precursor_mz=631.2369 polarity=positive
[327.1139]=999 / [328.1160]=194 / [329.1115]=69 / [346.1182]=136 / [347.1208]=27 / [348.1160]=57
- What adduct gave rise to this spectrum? [2M+Na]+
- Determine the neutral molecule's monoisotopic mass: 304.1245
- Give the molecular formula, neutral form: C16H20N2O2S
- Label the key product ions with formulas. 327.1139 C16H20N2NaO2S+
- Which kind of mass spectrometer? Bruker timsTOF Pro 2
- CE: 20 eV
- CCS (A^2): 244.0
